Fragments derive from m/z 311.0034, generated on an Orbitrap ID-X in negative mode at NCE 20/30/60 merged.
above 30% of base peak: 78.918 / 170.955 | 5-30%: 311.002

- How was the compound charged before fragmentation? [M-H]-
- Monoisotopic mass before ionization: 312.0110
- Which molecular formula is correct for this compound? C12H13BrN2O3
- Predicted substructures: carboxylic acid; amide; pyridine; aryl bromide
- Resolved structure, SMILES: O=C(O)C1CCC(C(=O)Nc2ccc(Br)cn2)C1
